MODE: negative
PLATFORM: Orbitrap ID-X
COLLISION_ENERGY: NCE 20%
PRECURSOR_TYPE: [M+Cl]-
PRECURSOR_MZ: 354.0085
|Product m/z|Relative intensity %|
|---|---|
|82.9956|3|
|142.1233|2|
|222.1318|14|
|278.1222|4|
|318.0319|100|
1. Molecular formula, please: C14H11Cl2N5
2. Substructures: benzene ring; imidazole; pyrimidine; aryl chloride
3. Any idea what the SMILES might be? Clc1ccc(CNc2cc(-n3ccnc3)ncn2)c(Cl)c1
